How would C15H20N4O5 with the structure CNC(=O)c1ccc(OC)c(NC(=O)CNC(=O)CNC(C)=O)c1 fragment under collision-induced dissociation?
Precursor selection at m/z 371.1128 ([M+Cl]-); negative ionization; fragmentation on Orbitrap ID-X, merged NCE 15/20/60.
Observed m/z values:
41.9983 3
58.0297 6
113.0358 3
118.0301 2
155.0456 21
164.0595 11
175.0518 2
177.0675 6
191.0468 24
204.0781 6
236.1040 2
335.1358 100
371.1131 5
